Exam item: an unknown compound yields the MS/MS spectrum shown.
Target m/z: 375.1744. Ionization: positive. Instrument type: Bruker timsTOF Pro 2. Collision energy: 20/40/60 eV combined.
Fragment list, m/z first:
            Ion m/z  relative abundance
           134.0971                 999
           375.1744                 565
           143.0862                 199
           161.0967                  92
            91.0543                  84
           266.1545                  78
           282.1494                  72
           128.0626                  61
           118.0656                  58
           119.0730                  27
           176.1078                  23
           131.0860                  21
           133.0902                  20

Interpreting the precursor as [M+H]+ gives M = 375.1744 - 1.0073, i.e. 374.1671 Da.
Accurate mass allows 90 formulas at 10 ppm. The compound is C20H26N2O3S (+1.9 ppm, 9 rings plus double bonds).
Main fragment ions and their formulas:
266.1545 C18H20NO+, loss of C2H7NO2S
161.0967 C11H13O+, loss of C9H14N2O2S
143.0862 C11H11+, loss of C9H16N2O3S
134.0971 C9H12N+, loss of C11H15NO3S
128.0626 C10H8+, loss of C10H19N2O3S
118.0656 C8H8N+, loss of C12H19NO3S
91.0543 C7H7+, loss of C13H20N2O3S; benzyl/tropylium
Structural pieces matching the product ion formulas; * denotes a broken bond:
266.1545 *c1ccc(CNC(=O)c2ccccc2CC(C)C)cc1
161.0967 *C(=O)c1ccccc1CC(C)C
What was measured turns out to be CC(C)Cc1ccccc1C(=O)NCc1ccc(S(=O)(=O)N(C)C)cc1, i.e. C20H26N2O3S.
